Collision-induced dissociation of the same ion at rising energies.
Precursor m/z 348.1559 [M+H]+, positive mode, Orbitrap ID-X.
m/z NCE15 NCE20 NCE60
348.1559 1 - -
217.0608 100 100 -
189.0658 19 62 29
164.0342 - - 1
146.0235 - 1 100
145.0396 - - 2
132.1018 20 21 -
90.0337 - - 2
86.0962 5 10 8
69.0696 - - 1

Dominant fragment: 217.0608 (C11H9N2O3+) at low energy, 146.0235 (C8H4NO2+) at high energy.
Suggest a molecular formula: C17H21N3O5
Class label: Organic acids and derivatives > Carboxylic acids and derivatives
Translate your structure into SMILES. CCC(C)C(NC(=O)C(C)n1c(=O)[nH]c2ccccc2c1=O)C(=O)O
Molecule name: EiM07-17663
